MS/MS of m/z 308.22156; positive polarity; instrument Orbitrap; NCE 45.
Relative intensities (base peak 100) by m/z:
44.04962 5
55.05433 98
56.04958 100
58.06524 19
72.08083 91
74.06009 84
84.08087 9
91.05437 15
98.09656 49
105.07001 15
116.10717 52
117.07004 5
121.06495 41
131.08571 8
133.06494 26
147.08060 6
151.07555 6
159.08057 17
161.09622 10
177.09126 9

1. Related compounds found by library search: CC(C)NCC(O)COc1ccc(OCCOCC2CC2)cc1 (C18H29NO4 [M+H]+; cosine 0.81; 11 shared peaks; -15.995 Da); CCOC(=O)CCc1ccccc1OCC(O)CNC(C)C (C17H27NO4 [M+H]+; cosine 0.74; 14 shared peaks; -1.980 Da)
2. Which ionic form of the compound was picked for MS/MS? [M+H]+
3. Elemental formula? C18H29NO3
4. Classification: Benzenoids > Phenols > Tyrosols and derivatives
5. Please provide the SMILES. CC(C)NCC(O)COc1ccc(CCOCC2CC2)cc1
6. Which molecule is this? Levobetaxolol
